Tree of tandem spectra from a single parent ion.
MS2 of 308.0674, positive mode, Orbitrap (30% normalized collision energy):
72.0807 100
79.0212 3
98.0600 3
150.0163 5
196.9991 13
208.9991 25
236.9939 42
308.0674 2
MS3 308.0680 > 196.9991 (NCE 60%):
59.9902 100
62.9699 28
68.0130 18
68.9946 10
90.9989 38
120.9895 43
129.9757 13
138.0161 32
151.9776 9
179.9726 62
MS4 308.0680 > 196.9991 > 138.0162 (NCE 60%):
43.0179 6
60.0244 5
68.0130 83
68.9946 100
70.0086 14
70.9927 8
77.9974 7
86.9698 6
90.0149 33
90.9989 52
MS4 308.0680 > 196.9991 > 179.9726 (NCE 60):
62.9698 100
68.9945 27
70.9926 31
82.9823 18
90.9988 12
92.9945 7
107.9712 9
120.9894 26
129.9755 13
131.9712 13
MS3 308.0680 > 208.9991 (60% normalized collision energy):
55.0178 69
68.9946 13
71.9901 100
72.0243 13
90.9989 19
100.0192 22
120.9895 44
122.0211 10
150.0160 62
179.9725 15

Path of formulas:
C11H13F3N3O2S+ -(C6H9NO)-> C5H4F3N2OS+ -(CHNS)-> C4H3F3NO+
C11H13F3N3O2S+ -(C6H9NO)-> C5H4F3N2OS+ -(H3N)-> C5HF3NOS+
C11H13F3N3O2S+ -(C5H9NO)-> C6H4F3N2OS+
Question: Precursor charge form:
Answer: [M+H]+
Question: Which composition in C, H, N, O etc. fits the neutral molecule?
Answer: C11H12F3N3O2S
Question: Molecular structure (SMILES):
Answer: O=C(CSc1nc(=O)cc(C(F)(F)F)[nH]1)N1CCCC1
